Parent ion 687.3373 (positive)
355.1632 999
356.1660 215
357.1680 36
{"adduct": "[2M+Na]+", "formula": "C18H24N2O4", "instrument": "Bruker timsTOF Pro 2", "collision_energy": "40 eV", "ccs": "249.1"}
